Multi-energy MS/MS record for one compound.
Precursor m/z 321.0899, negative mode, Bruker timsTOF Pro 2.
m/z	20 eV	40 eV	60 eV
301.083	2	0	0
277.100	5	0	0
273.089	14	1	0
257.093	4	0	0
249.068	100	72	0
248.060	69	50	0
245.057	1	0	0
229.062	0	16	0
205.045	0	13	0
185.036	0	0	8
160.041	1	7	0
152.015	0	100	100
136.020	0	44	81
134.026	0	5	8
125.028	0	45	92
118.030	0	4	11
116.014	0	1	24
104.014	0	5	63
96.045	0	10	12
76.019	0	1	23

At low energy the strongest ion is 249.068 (C12H10FN2O3-), but at high energy 152.015 (C7H3FNO2-) outgrows it.
So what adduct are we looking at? [M-H]-
Which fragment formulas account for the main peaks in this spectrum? 249.068 C12H10FN2O3-; 248.060 C12H9FN2O3-; 229.062 C12H9N2O3-; 152.015 C7H3FNO2-; 136.020 C7H3FNO-; 125.028 C6H4FNO-; 118.030 C7H4NO-; 116.014 C7H2NO-
State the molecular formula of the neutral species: C15H15FN2O5
Give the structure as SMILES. Cc1nc(C)c(C(=O)Nc2ccc(OC(C)C(=O)O)c(F)c2)o1
Which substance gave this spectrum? 2-[4-(2,4-dimethyl-1,3-oxazole-5-amido)-2-fluorophenoxy]propanoic acid
